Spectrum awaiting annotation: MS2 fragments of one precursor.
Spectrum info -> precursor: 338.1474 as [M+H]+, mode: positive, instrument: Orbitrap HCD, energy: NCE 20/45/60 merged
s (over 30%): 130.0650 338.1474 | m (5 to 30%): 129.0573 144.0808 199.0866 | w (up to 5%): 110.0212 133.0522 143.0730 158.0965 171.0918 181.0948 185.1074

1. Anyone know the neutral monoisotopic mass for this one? 337.1402
2. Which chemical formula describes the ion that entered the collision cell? C17H19F3N3O+
3. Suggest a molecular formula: C17H18F3N3O
4. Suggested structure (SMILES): CC1CN(C(=O)c2ccnc3ccccc23)CCN1CC(F)(F)F
